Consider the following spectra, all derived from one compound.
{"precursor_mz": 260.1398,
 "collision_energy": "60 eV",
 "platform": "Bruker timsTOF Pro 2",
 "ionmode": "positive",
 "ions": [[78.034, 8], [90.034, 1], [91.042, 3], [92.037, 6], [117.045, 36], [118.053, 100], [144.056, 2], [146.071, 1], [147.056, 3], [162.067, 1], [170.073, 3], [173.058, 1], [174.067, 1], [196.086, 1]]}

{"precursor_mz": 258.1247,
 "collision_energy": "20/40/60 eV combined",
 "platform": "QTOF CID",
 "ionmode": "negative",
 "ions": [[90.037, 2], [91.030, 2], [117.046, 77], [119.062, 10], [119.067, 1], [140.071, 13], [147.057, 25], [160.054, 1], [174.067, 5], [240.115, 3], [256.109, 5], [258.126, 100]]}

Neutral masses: 259.1325 from 260.1398 as [M+H]+; 259.1320 from 258.1247 as [M-H]-.
Formula: C14H17N3O2
Fragments: from the [M-H]- precursor, 174.067 C9H8N3O-, 147.057 C8H7N2O-, 140.071 C7H10NO2-, 119.062 C7H7N2-, 117.046 C7H5N2-
Smiles: n12ccnc1ccc(C(=O)NCC(O)C1CCC1)c2
Name: N-(2-cyclobutyl-2-hydroxyethyl)imidazo[1,2-a]pyridine-6-carboxamide
